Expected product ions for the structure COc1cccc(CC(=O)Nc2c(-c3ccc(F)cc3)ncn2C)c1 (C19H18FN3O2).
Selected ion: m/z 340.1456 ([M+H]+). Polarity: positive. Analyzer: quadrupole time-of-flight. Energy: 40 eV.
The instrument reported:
91.055 (6), 121.066 (52), 124.057 (13), 134.041 (11), 151.067 (10), 165.083 (9), 190.078 (5), 191.063 (5), 191.086 (19), 192.094 (72), 218.073 (100), 340.146 (12)
Ion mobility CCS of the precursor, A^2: 177.3
